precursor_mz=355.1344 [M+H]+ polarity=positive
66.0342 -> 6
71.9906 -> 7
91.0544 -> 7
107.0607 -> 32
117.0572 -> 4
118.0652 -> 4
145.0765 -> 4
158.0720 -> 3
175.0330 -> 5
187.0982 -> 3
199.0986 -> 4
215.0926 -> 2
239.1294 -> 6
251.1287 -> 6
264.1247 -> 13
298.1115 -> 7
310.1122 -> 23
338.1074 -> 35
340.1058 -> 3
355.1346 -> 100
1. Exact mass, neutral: 354.1263
2. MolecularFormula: C17H18N6OS
3. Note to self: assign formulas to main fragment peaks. 338.1074 C17H16N5OS+; 310.1122 C16H16N5S+; 298.1115 C15H16N5S+; 107.0607 C6H7N2+; 91.0544 C7H7+
4. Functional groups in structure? amide, benzene ring, pyrimidine
5. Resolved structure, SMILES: Cc1cccc(-c2nnc(Sc3cc(C)nc(C)n3)n2CC(N)=O)c1
6. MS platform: Bruker timsTOF Pro 2
7. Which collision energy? 20/40/60 eV combined
8. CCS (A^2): 186.8
